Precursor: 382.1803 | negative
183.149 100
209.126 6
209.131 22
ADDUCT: [M+HCOO]-
CANDIDATE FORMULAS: C17H27N3O2S (-0.9 ppm), C14H28FN3O3S (-4.3 ppm), C14H29Cl2N5 (+6.2 ppm); 30 CHNOPSFCl formulas within 10 ppm
FORMULA: C17H27N3O2S
SMILES: CCCNC(=O)C1(NC(=O)Cc2csc(CC)n2)CCCCC1
INSTRUMENT: Bruker timsTOF Pro 2
COLLISION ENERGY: 40 eV
CCS: 191.6
